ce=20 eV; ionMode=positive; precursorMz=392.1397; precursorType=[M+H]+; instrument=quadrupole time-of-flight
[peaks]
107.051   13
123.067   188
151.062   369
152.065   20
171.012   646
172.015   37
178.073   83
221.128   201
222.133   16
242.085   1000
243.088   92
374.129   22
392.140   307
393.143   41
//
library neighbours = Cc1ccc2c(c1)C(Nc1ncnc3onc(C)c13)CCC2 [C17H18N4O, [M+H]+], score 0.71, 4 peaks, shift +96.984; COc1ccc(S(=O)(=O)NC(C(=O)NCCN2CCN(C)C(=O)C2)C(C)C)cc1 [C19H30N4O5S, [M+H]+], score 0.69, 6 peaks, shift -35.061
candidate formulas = C17H21N5O4S (+2.6 ppm), C23H16F3N3 (+7.1 ppm), C17H24F2NO5P (-9.2 ppm); 125 CHNOPSFCl formulas within 10 ppm
formula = C17H21N5O4S
precursor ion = C17H22N5O4S+
fragments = 242.085 C11H16NO3S+; 178.073 C7H8N5O+; 171.012 C7H7O3S+; 151.062 C6H7N4O+; 123.067 C5H7N4+
groups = methoxy; sulfonamide; benzene ring; pyrazole
smiles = CC(C)C(NS(=O)(=O)c1ccc(OC)cc1)c1nc(-c2ccn(C)n2)no1
